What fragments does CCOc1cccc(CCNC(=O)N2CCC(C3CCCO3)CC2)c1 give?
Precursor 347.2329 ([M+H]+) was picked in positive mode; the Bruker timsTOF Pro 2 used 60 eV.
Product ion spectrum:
156.1390[100] <C9H18NO+>,121.0656[81] <C8H9O+>,77.0395[74] <C6H5+>,91.0546[72] <C7H7+>,96.0814[60] <C6H10N+>,93.0701[58] <C7H9+>,
138.1286[58] <C9H16N+>,82.0661[58] <C5H8N+>,71.0502[55] <C4H7O+>,79.0549[47] <C6H7+>,81.0709[39] <C6H9+>,110.0973[38] <C7H12N+>,
103.0548[38] <C8H7+>,67.0554[32] <C5H7+>,84.0814[31] <C5H10N+>,109.1020[29] <C8H13+>,95.0859[29] <C7H11+>,70.0667[16] <C4H8N+>,
119.0483[16] <C8H7O+>,85.0660[15] <C5H9O+>
